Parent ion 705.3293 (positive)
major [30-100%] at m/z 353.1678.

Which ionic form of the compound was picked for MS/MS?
[2M+H]+
Molecular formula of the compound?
C18H22F2N2O3
Which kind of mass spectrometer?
Bruker timsTOF Pro 2
Which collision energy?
20 eV
Collision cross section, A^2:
254.7
